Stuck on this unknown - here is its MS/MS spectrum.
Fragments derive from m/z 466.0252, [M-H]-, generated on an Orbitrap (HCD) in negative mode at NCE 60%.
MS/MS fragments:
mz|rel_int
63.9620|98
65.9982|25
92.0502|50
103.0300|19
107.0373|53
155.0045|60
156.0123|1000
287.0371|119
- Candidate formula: C20H13ClF3N3O3S
- Substructure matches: aniline nitrogen, nitrile, sulfonamide, benzene ring, trifluoromethyl, aryl chloride
- Substance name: Lp-PLA2-IN-3
- Structure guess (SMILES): N#Cc1cc(NS(=O)(=O)c2ccc(N)cc2)ccc1Oc1ccc(Cl)c(C(F)(F)F)c1
